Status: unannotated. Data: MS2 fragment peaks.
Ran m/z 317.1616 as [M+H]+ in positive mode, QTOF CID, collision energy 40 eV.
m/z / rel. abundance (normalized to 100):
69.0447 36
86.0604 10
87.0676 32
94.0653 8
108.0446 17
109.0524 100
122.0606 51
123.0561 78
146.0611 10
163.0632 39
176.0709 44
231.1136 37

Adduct [M+H]+ -> M = 317.1616 - 1.0073 = 316.1543 Da
Within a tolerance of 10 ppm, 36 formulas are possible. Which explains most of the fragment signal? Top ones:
C9H20N10OS +0.3 ppm, 100%
C16H20N4O3 +2.5 ppm, 100%
C10H21N8O2P +5.7 ppm, 100%
C9H17FN10O2 +7.4 ppm, 100%
C11H18F2N8O -9.0 ppm, 100%
Parsimony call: C16H20N4O3 (+2.5 ppm, RDBE 9) beats C9H20N10OS, which covers the fragments equally but needs more heteroatom kinds.
Going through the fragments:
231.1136 C13H15N2O2+, loss of C3H6N2O
176.0709 C10H10NO2+, loss of C6H11N3O
123.0561 C6H7N2O+, loss of C10H14N2O2
122.0606 C7H8NO+, loss of C9H13N3O2
69.0447 C3H5N2+, loss of C13H16N2O3
Cleavage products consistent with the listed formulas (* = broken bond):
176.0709 *c1ccc(OCC(=O)N(C)C)cc1
123.0561 *C(=O)CCn1cccn1
122.0606 *COc1ccc(N*)cc1
69.0447 *n1cccn1
With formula C16H20N4O3, the structure that explains the spectrum is CN(C)C(=O)COc1ccc(NC(=O)CCn2cccn2)cc1.
